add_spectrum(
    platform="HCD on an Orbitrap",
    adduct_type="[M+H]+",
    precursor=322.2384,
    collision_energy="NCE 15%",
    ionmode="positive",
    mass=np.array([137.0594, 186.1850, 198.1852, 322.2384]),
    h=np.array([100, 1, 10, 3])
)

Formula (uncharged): C19H31NO3. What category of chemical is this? Phenols. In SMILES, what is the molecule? c1cc(CNC(=O)CCCCCCCC(C)C)cc(OC)c1O. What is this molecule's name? homodihydrocapsaicin. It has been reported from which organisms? Capsicum annuum.
